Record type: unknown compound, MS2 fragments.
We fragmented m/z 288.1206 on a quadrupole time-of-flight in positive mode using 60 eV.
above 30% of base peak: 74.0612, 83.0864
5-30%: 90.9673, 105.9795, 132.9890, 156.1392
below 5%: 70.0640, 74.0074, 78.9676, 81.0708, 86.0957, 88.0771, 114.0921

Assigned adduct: [M+H]+. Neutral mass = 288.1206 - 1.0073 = 287.1133 Da.
Only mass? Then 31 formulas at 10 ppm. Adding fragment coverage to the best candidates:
C9H22FN3O2S2 -1.5 ppm, 96%
C12H21N3OS2 +2.5 ppm, 99%
C9H19F2N3O3S +6.3 ppm, 92%
Most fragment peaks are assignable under C12H21N3OS2, so it is kept (+2.5 ppm, RDBE 4).
Observed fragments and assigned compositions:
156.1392 C9H18NO+, loss of C3H4N2S2
132.9890 C3H5N2S2+, loss of C9H17NO
114.0921 C6H12NO+, loss of C6H10N2S2
83.0864 C6H11+, loss of C6H11N3OS2
74.0612 C3H8NO+, loss of C9H14N2S2
Fragment-to-structure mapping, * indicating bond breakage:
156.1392 *CN(CCO)C1CCCCC1
132.9890 *c1nnc(SC)s1
83.0864 *C1CCCCC1
74.0612 *CN(*)CCO
In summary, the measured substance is n1nc(CN(CCO)C2CCCCC2)sc1SC, of composition C12H21N3OS2.
